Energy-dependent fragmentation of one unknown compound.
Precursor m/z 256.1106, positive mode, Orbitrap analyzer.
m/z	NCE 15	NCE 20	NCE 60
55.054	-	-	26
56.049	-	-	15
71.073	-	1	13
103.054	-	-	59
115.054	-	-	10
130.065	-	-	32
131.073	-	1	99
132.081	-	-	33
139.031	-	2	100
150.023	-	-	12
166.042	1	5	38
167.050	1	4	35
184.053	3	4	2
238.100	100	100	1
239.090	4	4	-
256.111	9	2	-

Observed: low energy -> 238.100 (C13H17ClNO+) base peak; high energy -> 139.031 (C8H8Cl+) base peak.
ADDUCT	[M+H]+
FRAGMENTS	238.100 C13H17ClNO+, 166.042 C9H9ClN+, 150.023 C9H7Cl+, 139.031 C8H8Cl+, 132.081 C9H10N+, 131.073 C9H9N+, 130.065 C9H8N+, 115.054 C9H7+
FORMULA	C13H18ClNO2
CLASS	Organoheterocyclic compounds / Oxazinanes
SMILES	CC1NC(C)(C)COC1(O)c1cccc(Cl)c1
NAME	Radafaxine
